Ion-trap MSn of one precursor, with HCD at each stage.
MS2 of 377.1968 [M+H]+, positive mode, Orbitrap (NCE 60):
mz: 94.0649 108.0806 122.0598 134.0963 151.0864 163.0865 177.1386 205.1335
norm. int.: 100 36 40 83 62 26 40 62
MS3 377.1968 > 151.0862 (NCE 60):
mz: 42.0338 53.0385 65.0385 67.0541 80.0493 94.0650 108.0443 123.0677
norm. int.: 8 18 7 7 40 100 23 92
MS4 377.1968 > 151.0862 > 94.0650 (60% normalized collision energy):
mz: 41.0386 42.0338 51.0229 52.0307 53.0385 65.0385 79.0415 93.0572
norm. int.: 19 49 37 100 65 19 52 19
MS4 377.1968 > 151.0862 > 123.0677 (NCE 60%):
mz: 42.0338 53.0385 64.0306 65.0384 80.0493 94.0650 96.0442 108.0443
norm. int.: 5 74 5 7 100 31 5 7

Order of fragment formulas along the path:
C22H25N4O2+ -(C14H14N2O)-> C8H11N2O+ -(C2H3NO)-> C6H8N+
C22H25N4O2+ -(C14H14N2O)-> C8H11N2O+ -(CH2N)-> C7H9NO+
- Write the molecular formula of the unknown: C22H24N4O2
- Any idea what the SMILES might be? Cn1ccc(CN2CCC(n3nc(-c4ccccc4)ccc3=O)CC2)cc1=O
